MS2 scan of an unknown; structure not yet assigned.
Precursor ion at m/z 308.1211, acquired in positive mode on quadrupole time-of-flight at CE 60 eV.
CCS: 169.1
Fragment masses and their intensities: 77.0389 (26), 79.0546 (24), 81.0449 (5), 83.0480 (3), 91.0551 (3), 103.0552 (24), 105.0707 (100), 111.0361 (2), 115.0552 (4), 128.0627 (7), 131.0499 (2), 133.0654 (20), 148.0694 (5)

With [M+H]+ as the ion type, we get M = 308.1211 - 1.0073 = 307.1138.
Candidates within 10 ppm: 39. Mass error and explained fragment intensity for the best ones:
C8H15F2N9S -0.3 ppm, 100%
C12H16F3N3O3 -1.8 ppm, 100%
C15H15F2N3O2 +1.9 ppm, 100%
C18H14FN3O +5.6 ppm, 100%
C8H15F2N9S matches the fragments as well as C15H15F2N3O2; still, the formula is C15H15F2N3O2 (+1.9 ppm, RDBE 9).
Explained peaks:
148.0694 C5H8F2N3+, loss of C10H8O2
81.0449 C4H5N2+, loss of C11H11F2NO2
79.0546 C6H7+, loss of C9H9F2N3O2
77.0389 C6H5+, loss of C9H11F2N3O2; phenyl
Substructure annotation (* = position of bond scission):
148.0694 *Nc1ccn(CC(F)F)n1
81.0449 *Cn1ccc(*)n1
79.0546 *c1ccccc1*
77.0389 *c1ccccc1*
Answer: N-[1-(2,2-difluoroethyl)-1H-pyrazol-3-yl]-3,4-dihydro-2H-1-benzopyran-4-carboxamide; C15H15F2N3O2; O=C(Nc1ccn(CC(F)F)n1)C1CCOc2ccccc21
